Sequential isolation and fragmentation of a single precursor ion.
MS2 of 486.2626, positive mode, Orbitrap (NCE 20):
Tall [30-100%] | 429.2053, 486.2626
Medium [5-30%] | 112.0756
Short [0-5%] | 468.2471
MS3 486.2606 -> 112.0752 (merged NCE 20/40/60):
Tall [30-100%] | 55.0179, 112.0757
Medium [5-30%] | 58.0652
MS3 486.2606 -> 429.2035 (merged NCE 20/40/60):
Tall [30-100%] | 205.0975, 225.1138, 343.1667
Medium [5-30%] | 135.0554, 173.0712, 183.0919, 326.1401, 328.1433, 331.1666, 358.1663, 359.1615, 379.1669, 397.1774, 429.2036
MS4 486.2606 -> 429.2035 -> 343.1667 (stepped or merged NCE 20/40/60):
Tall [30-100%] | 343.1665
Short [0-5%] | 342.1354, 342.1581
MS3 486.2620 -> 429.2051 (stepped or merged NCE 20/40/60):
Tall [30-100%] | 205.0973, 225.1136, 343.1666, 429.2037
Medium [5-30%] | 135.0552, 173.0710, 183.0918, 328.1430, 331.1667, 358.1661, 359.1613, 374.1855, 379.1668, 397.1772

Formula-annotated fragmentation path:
C27H32N7O2+ -(C3H7N)-> C24H25N6O2+ -(C4H6O2)-> C20H19N6+
{"adduct": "[M+H]+", "formula": "C27H31N7O2", "smiles": "C=CC(=O)Nc1cc(Nc2nccc(-c3cn(C)c4ccccc34)n2)c(OC)cc1N(C)CCNC"}
